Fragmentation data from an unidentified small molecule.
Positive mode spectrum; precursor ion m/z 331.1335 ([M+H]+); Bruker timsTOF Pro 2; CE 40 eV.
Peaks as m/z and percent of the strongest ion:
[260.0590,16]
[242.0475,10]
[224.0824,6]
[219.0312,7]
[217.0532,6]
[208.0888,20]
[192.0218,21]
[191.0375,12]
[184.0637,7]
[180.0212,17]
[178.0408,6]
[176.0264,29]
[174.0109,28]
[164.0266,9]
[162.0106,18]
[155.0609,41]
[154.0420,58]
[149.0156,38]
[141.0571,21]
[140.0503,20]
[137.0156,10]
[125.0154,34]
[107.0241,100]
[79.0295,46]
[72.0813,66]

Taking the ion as [M+H]+, the neutral mass is 331.1335 - 1.0073 = 330.1262 Da.
Elemental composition C17H19ClN4O (+4.5 ppm, RDBE 10), picked from 62 formulas within 10 ppm.
Fragment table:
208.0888 C12H15ClN+, loss of C5H5N3O
176.0264 C10H7ClN+, loss of C7H13N3O
154.0420 C8H9ClN+, loss of C9H11N3O
149.0156 C9H6Cl+, loss of C8H14N4O
141.0571 C10H7N+, loss of C7H13ClN3O
125.0154 C7H6Cl+, loss of C10H14N4O; chlorobenzyl
107.0241 C5H3N2O+, loss of C12H17ClN2
79.0295 C4H3N2+, loss of C13H17ClN2O
72.0813 C4H10N+, loss of C13H10ClN3O
Explained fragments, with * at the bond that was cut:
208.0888 *CC(c1ccccc1Cl)N1CCCC1
154.0420 *NCC(*)c1ccccc1Cl
125.0154 *C(*)c1ccccc1Cl
107.0241 *c1oc(C)nc1C#N
Compound: 5-{[2-(2-chlorophenyl)-2-(pyrrolidin-1-yl)ethyl]amino}-2-methyl-1,3-oxazole-4-carbonitrile. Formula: C17H19ClN4O. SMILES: Cc1nc(C#N)c(NCC(c2ccccc2Cl)N2CCCC2)o1.
